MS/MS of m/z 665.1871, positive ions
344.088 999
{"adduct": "[2M+Na]+", "formula": "C14H15F4NO3", "instrument": "Bruker timsTOF Pro 2", "collision_energy": "40 eV", "ccs": "249.8"}
